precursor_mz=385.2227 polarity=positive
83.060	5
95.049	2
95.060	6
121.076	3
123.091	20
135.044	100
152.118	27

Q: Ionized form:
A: [M+H]+
Q: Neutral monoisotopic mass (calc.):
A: 384.2161
Q: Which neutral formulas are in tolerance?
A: C16H29ClN8O (+0.4 ppm), C21H28N4O3 (-1.9 ppm), C18H34F2O4S (+2.2 ppm), C18H37FO3S2 (-3.6 ppm), C15H34Cl2N6O (-4.4 ppm); 29 CHNOPSFCl formulas within 5 ppm
Q: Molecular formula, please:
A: C21H28N4O3
Q: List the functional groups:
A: amide, methoxy, benzene ring, pyrrolidine, imidazole
Q: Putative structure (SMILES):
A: COc1ccccc1C(=O)NC(C(=O)N1CCC(c2nccn2C)C1)C(C)C
Q: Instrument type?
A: Orbitrap ID-X
Q: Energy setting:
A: 60% (normalized)
